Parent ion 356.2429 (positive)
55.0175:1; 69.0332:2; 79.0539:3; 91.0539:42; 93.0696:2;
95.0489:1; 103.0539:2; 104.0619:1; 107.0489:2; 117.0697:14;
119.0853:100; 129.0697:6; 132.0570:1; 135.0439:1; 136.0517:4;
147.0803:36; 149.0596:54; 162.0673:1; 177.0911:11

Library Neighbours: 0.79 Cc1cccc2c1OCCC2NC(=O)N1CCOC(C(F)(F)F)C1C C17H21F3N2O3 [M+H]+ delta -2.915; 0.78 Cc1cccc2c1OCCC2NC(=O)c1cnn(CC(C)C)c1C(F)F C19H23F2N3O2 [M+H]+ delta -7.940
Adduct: [M+NH4]+
Candidate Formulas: C19H30O5 (-0.7 ppm), C13H31N4O4P (+2.3 ppm), C20H31FOS (+3.3 ppm), C10H24F2N10O (-3.5 ppm), C12H27FN6O4 (+3.8 ppm); 13 CHNOPSFCl formulas within 5 ppm
Formula: C19H30O5
Fragments: 149.0596 C9H9O2+, 119.0853 C9H11+, 91.0539 C7H7+
Class: Benzodioxoles
Groups: benzene ring
Smiles: CCCCOCCOCCOCc1cc2c(cc1CCC)OCO2
Name: Piperonyl butoxide
Instrument: Orbitrap ID-X
Collision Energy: NCE 60
